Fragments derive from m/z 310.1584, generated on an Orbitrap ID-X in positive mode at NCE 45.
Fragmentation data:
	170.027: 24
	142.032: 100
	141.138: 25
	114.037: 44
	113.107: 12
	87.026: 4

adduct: [M+H]+
formula: C15H23N3O2S
groups: amide, tertiary amine, pyrrolidine, thiazole
smiles: Cc1sc(=O)n(CC(=O)N2CCC(N3CCCC3)C2)c1C
name: 3-(2-{[1,3'-bipyrrolidin]-1'-yl}-2-oxoethyl)-4,5-dimethyl-2,3-dihydro-1,3-thiazol-2-one
